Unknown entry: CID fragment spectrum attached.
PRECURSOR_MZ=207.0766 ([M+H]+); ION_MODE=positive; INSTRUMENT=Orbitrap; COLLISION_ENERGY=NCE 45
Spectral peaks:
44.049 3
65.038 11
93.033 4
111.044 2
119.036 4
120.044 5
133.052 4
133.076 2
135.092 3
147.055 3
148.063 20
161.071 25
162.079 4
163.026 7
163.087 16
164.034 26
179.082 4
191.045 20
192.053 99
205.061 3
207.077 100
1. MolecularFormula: C10H10N2O3
2. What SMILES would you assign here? c1cc(C(=O)O)cc2nc(N(C)C)oc12
